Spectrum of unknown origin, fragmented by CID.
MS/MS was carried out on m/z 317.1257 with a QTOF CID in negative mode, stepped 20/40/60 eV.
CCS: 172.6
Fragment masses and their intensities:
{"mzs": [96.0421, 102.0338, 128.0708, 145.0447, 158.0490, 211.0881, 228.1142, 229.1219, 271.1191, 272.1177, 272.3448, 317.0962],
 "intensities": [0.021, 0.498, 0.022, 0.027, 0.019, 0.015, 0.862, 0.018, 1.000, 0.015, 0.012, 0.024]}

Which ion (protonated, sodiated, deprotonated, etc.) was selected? [M+HCOO]-. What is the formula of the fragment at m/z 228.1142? C13H14N3O-. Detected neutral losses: CH2O2 (formic acid from the adduct) to 271.1191. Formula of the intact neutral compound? C14H16N4O2. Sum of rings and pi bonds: 9. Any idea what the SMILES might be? NCC1CCCN1C(=O)c1ccc(-c2ncon2)cc1.
